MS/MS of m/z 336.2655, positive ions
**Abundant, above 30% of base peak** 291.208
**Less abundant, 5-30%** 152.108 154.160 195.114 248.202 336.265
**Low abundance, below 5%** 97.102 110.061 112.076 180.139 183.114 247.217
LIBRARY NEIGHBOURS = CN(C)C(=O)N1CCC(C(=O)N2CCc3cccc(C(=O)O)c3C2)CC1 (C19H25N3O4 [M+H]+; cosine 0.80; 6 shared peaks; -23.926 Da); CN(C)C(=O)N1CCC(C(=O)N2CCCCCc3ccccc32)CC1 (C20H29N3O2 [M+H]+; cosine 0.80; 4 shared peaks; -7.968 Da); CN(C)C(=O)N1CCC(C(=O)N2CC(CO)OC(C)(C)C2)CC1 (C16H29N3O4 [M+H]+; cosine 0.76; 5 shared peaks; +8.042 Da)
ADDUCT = [M+H]+
CANDIDATE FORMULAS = C16H34FN3O3 (-0.6 ppm), C19H33N3O2 (+2.8 ppm), C16H37N3O2S (-7.2 ppm); 10 CHNOPSFCl formulas within 10 ppm
FORMULA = C19H33N3O2
FRAGMENTS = 291.208 C17H27N2O2+; 248.202 C16H26NO+; 152.108 C9H14NO+
SMILES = C=CCN(CC1CCCCC1)C(=O)C1CCN(C(=O)N(C)C)CC1
INSTRUMENT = Bruker timsTOF Pro 2
COLLISION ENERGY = stepped 20/40/60 eV
CCS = 182.7
